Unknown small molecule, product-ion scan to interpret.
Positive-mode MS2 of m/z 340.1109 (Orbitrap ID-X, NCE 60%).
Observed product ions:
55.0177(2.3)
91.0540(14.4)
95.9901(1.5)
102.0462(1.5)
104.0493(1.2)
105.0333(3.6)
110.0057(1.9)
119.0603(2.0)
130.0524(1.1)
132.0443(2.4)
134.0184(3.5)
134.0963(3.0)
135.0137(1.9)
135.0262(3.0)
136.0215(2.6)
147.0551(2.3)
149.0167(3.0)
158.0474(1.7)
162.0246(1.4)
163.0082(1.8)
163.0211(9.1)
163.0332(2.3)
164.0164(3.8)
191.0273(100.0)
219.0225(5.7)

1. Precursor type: [M+H]+
2. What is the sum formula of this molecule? C18H17N3O2S
3. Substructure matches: amide, thioether, benzene ring, furan
4. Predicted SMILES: n1nc(SCC(=O)Nc2cc(C)cc(C)c2)ccc1-c1ccco1
